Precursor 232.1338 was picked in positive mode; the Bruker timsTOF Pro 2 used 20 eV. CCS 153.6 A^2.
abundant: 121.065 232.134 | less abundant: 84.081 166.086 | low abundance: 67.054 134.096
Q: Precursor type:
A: [M+H-H2O]+
Q: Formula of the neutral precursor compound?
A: C14H19NO3
Q: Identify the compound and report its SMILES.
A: CC(C(=O)NC1CCC(O)C1)c1cccc(O)c1
Q: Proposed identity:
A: rac-N-[(1R,3S)-3-hydroxycyclopentyl]-2-(3-hydroxyphenyl)propanamide
